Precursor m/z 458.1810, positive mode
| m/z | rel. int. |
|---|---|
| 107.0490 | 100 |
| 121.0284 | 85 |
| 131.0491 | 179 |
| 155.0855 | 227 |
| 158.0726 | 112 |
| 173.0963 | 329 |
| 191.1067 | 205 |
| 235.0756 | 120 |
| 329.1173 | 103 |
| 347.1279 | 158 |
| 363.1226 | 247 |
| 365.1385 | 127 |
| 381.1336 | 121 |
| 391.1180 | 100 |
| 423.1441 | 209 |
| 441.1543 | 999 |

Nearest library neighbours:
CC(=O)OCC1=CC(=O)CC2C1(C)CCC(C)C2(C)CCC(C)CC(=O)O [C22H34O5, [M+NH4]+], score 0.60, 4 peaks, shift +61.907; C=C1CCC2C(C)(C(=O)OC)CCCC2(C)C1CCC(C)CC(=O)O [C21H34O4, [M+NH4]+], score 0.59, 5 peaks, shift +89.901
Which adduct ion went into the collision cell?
[M+NH4]+
So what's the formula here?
C24H24O8
The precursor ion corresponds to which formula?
C24H28NO8+
Exercise: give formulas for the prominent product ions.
441.1543 C24H25O8+, 423.1441 C24H23O7+, 363.1226 C22H19O5+, 173.0963 C12H13O+, 155.0855 C12H11+
Observed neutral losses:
H3N (ammonia from the adduct) to 441.1543
Chemical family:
Fatty Acyls / Fatty acid esters
Connectivity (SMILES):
COC(=O)C1(Cc2ccc(O)c(CC3OC3(C)C)c2)OC(=O)C(O)=C1c1ccc(O)cc1
Which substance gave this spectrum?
Butyrolactone III
The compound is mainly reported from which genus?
Aspergillus
Instrument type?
Orbitrap ID-X
CE:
merged NCE 15/20/60
